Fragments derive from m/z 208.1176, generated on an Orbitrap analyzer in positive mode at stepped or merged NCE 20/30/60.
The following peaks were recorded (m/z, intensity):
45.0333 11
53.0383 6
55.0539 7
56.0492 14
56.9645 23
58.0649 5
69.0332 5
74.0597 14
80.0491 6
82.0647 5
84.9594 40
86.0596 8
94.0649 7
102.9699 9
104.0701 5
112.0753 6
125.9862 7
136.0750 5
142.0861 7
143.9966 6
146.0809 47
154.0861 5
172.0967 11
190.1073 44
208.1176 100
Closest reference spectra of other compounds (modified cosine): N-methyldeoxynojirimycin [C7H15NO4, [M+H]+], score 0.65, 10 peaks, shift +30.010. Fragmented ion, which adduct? [M+H]+. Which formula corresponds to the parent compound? C8H17NO5. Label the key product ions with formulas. 190.1073 C8H16NO4+, 172.0967 C8H14NO3+, 146.0809 C6H12NO3+, 142.0861 C7H12NO2+, 86.0596 C4H8NO+, 74.0597 C3H8NO+, 56.0492 C3H6N+, 45.0333 C2H5O+. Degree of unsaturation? 1. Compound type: Organoheterocyclic compounds > Piperidines. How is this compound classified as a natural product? Alkaloids; Ornithine alkaloids. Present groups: alcohol, tertiary amine, piperidine. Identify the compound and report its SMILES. OCCN1CC(O)C(O)C(O)C1CO. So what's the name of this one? Miglitol. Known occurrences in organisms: Hintonia latiflora.
